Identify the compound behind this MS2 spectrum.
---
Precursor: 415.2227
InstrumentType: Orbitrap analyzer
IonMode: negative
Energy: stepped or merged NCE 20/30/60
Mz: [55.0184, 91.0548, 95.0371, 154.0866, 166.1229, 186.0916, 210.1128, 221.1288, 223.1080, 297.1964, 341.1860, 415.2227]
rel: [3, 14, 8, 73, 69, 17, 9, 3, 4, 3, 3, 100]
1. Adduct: [M-H]-
2. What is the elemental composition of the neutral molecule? C23H32N2O5
3. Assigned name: Ramipril (Altace)
4. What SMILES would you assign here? CCOC(=O)C(CCc1ccccc1)NC(C)C(=O)N1C(C(=O)O)CC2CCCC21
